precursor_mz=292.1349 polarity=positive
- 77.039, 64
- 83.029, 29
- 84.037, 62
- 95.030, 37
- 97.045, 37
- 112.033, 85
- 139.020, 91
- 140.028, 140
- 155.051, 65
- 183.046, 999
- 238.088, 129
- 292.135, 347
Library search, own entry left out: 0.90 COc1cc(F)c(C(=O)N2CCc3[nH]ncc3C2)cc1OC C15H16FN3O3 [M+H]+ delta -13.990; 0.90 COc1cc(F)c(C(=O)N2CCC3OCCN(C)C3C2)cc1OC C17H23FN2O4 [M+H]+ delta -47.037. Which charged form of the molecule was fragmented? [M+H]+. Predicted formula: C16H18FNO3. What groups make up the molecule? amide, methoxy, benzene ring, aryl fluoride, alkyne. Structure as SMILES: C#CCN(CC1CC1)C(=O)c1cc(OC)c(OC)cc1F. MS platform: Bruker timsTOF Pro 2. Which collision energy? stepped 20/40/60 eV. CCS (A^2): 165.5.
